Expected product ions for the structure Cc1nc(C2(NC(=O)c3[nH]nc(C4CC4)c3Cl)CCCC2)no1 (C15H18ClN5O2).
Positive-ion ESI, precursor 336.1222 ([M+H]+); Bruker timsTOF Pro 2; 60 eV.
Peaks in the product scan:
65.039 0.028 (C5H5+)
67.054 0.129 (C5H7+)
77.039 1.000
78.034 0.058
82.065 0.102 (C5H8N+)
84.081 0.159 (C5H10N+)
86.963 0.104
87.000 0.132
92.050 0.061 (C6H6N+)
105.034 0.102
105.045 0.070 (C6H5N2+)
109.076 0.270 (C6H9N2+)
112.979 0.085
113.016 0.031
114.011 0.043
125.987 0.031 (C4HClN3+)
169.017 0.816 (C7H6ClN2O+)
Ion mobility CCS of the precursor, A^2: 178.3
